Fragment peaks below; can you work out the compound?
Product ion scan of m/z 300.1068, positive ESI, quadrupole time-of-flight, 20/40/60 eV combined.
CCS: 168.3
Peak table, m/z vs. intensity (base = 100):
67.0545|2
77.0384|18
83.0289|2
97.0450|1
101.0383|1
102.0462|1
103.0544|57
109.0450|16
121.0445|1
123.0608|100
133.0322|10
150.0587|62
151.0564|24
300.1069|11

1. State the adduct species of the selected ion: [M+H]+
2. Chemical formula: C14H18FNO3S
3. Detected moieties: amide; benzene ring; aryl fluoride
4. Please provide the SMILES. O=C(CCc1cccc(F)c1)NC1CCCS(=O)(=O)C1
